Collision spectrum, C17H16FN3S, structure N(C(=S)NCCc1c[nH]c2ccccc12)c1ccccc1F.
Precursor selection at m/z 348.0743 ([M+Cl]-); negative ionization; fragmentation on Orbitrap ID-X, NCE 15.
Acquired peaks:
Large [over 30%]:
312.097 [C17H15FN3S-]
Medium [5 to 30%]:
57.975 [CNS-], 135.036, 278.109
Small [up to 5%]:
292.091 [C17H14N3S-]
